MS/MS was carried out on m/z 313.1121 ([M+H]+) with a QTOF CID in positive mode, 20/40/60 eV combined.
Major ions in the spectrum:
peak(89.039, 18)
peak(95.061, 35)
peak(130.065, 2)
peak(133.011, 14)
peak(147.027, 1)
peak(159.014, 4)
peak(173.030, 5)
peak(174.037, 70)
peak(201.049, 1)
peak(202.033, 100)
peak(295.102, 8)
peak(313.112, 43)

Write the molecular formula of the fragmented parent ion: C16H17N4OS+
What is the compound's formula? C16H16N4OS
What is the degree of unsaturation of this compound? 11
Identify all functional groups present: amide, benzene ring, imidazole, thiazole
Top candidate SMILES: Cc1nc(-c2ccc(C(=O)NCCc3ncc[nH]3)cc2)cs1
